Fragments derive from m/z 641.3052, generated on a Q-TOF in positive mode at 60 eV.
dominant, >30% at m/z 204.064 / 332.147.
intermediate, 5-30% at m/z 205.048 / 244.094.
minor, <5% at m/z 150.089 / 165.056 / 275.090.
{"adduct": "[2M+Na]+", "formula": "C16H23NO5", "fragments": "332.147 C16H23NNaO5+, 244.094 C12H15NNaO3+, 204.064 C9H11NNaO3+", "rdbe": "6", "smiles": "COc1cccc(C(=O)NC(C)(C)C(C)(C)C(=O)O)c1OC"}
